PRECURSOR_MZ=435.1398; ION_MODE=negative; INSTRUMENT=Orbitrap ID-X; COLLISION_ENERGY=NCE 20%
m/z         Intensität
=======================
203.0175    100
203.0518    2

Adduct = [M-H]-
Formula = C19H19F3N6O3
Smiles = O(C)c1ccccc1NC(=O)N1CCC(COc2ccc3nnc(C(F)(F)F)n3n2)C1
